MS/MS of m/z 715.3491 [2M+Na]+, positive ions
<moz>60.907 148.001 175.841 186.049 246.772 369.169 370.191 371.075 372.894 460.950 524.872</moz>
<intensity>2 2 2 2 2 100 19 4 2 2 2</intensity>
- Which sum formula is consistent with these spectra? C18H23FN4O2
- Which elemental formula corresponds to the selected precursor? C36H46F2N8NaO4+
- MS2 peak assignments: 369.169 C18H23FN4NaO2+
- MS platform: Bruker timsTOF Pro 2
- Which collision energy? 20 eV
- Collision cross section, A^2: 260.9
